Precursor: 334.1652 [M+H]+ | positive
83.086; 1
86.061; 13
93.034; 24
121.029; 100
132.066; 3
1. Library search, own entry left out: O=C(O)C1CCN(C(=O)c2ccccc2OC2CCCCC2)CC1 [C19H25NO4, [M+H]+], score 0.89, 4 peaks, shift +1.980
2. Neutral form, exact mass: 333.1576
3. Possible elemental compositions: C18H23NO5 (+0.9 ppm), C13H26F3NO3S (-1.9 ppm), C14H24F5NS (+8.9 ppm), C10H24FN3O8 (+9.5 ppm), C13H21F2N5O3 (-10.0 ppm); 39 CHNOPSFCl formulas within 10 ppm
4. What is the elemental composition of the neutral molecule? C18H23NO5
5. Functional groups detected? carboxylic acid; amide; benzene ring; morpholine
6. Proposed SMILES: C1(Oc2ccccc2C(=O)N2CCOC(C(=O)O)C2)CCCCC1
7. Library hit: 4-[2-(cyclohexyloxy)benzoyl]morpholine-2-carboxylic acid
8. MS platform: Bruker timsTOF Pro 2
9. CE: 60 eV
10. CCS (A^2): 175.3
